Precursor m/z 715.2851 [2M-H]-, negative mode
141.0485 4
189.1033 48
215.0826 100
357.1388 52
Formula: C18H22N4O2S
Fragments: 357.1388 C18H21N4O2S-, 215.0826 C12H11N2O2-, 189.1033 C11H13N2O-, 141.0485 C6H9N2S-
Rdbe: 10
Smiles: CCc1nc(NC(=O)NC(CO)Cc2c[nH]c3ccccc23)sc1C
Name: 3-(4-ethyl-5-methyl-1,3-thiazol-2-yl)-1-[1-hydroxy-3-(1H-indol-3-yl)propan-2-yl]urea
Instrument: Bruker timsTOF Pro 2
Collision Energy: 40 eV
Ccs: 269.1
